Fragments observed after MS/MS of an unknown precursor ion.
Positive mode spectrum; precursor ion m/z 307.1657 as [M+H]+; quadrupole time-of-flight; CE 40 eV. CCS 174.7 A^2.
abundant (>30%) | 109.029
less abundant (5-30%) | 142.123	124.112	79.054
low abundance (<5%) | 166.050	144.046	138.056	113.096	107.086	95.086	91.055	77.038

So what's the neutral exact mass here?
306.1580
Precursor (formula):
C16H23N2O4+
Formula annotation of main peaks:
142.123 C8H16NO+; 109.029 C6H5O2+; 79.054 C6H7+
Formula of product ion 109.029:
C6H5O2+
What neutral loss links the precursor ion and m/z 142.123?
C8H7NO3
Top-ranked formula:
C16H22N2O4
Index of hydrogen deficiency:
7
Contained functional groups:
amide; alcohol; pyrrolidine; furan
So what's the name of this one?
N-(2-{4-hydroxy-1-azaspiro[4.4]nonan-1-yl}-2-oxoethyl)-2-methylfuran-3-carboxamide
Which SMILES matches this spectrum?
Cc1occc1C(=O)NCC(=O)N1CCC(O)C12CCCC2
